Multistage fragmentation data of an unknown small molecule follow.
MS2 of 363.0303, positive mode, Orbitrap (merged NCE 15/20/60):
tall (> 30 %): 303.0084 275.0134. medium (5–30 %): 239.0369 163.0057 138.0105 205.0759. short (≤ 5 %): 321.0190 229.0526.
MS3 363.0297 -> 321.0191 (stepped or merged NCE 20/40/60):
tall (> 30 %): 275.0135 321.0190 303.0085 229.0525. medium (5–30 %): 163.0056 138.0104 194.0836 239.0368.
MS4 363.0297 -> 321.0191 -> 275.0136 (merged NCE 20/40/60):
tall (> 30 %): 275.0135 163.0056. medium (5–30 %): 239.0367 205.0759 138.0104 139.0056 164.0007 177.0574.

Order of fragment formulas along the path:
C17H13Cl2N2O3+ -(C2H2O)-> C15H11Cl2N2O2+ -(CH2O2)-> C14H9Cl2N2+
How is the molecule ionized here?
[M+H]+
Proposed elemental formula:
C17H12Cl2N2O3
Compound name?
Lorazepam acetate
Proposed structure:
CC(=O)OC1N=C(c2ccccc2Cl)c2cc(Cl)ccc2NC1=O
